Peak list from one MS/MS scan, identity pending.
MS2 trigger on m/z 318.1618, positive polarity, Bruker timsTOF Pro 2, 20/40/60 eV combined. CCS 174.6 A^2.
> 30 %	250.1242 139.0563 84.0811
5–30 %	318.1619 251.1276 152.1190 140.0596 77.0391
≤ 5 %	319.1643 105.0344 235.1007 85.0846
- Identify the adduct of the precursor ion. [M+H]+
- Give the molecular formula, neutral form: C17H20FN3O2
- What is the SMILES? COc1ccc(CC(=O)N2CCCC2Cn2cccn2)cc1F
